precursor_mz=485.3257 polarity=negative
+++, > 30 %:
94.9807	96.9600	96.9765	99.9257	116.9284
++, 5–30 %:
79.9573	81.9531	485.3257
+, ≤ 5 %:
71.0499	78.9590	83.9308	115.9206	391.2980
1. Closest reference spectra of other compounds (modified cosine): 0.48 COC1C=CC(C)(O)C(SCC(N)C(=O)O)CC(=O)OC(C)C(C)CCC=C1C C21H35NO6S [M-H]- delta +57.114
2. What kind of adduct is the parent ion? [M-H]-
3. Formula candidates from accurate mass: C18H44ClFN10O2 (+1.7 ppm), C28H45F3O3 (+1.8 ppm), C22H47FN2O8 (+2.7 ppm), C30H46O5 (-3.2 ppm); 37 CHNOPSFCl formulas within 5 ppm
4. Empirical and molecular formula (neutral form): C30H46O5
5. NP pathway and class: Terpenoids > Triterpenoids > Oleanane triterpenoids
6. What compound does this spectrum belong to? 1-oxo-3beta,23-dihydroxyolean-12-en-28-oic acid
7. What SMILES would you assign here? CC1(C)CCC2(C(=O)O)CCC3(C)C(=CCC4C5(C)C(=O)CC(O)C(C)(CO)C5CCC43C)C2C1
8. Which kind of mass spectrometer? Orbitrap ID-X, MSn scans merged into one pseudo-MS2
9. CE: merged NCE 20/40/60
